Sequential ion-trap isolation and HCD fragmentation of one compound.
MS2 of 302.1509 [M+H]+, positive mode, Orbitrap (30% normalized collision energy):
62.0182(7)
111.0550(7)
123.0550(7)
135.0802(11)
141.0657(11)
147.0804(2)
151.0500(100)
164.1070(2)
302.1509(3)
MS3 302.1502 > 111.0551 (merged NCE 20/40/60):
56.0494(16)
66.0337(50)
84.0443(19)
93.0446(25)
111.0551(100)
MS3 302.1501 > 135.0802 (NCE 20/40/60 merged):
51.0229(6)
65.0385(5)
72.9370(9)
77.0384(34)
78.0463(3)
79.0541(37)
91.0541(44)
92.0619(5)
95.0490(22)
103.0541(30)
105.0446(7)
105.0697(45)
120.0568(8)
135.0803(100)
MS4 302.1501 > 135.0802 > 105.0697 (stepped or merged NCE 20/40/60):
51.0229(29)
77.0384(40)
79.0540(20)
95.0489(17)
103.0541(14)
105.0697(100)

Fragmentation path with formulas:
C16H20N3O3+ -(C11H13NO2)-> C5H7N2O+
C16H20N3O3+ -(C7H9N3O2)-> C9H11O+ -(CH2O)-> C8H9+
Q: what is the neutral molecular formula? C16H19N3O3
Structure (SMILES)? COc1ccc(CCNC(=O)Cn2cncc(C)c2=O)cc1
